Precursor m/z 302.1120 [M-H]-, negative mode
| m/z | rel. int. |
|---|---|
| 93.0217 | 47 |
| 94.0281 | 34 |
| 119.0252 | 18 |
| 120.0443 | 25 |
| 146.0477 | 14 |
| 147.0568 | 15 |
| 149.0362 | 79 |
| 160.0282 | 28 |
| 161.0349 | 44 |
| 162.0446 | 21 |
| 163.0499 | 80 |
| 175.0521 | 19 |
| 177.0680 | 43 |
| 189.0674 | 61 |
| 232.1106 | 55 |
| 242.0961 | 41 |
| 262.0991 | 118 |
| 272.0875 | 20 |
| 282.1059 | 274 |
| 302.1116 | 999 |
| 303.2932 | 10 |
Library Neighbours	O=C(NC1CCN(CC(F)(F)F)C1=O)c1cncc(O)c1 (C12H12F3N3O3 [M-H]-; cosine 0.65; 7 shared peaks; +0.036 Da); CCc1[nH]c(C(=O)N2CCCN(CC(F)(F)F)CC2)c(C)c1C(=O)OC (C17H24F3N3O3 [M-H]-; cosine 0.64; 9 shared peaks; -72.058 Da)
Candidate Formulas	C13H16F3N3O2 (-0.6 ppm), C16H15F2N3O (+3.2 ppm), C11H18FN5O2S (+9.1 ppm); 33 CHNOPSFCl formulas within 10 ppm
Formula	C13H16F3N3O2
Fragments	282.1059 C13H14F2N3O2-; 262.0991 C13H13FN3O2-; 232.1106 C12H14N3O2-; 189.0674 C10H9N2O2-; 163.0499 C6H6F3N2-; 161.0349 C8H5N2O2-; 149.0362 C7H5N2O2-; 93.0217 C5H3NO-
Groups	amide; tertiary amine; pyridine; trifluoromethyl
Name	5-[4-(2,2,2-trifluoroethyl)-1,4-diazepane-1-carbonyl]pyridin-3-ol
Smiles	O=C(c1cncc(O)c1)N1CCCN(CC(F)(F)F)CC1
Instrument	Bruker timsTOF Pro 2
Collision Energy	20/40/60 eV combined
Ccs	182.4
